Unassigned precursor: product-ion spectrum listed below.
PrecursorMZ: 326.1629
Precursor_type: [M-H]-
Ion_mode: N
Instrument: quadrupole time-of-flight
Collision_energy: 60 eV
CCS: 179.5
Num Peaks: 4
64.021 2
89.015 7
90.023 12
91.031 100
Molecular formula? C17H21N5O2
SMILES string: C1(c2ccnn2CC)OCCCC1CNC(=O)c1ccc(C#N)[nH]1
